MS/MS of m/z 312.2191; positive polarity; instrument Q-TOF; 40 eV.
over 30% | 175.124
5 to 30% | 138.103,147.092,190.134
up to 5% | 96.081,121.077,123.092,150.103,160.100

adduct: [M+H]+
candidate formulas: C18H25N5 (+2.7 ppm), C14H31ClFN3O (-6.9 ppm), C15H29N5S (-8.2 ppm); 12 CHNOPSFCl formulas within 10 ppm
formula: C18H25N5
fragments: 190.134 C11H16N3+; 175.124 C11H15N2+; 147.092 C9H11N2+; 138.103 C7H12N3+
smiles: CC(C)c1nccc(N2CCCC2c2nc3c([nH]2)CCCC3)n1
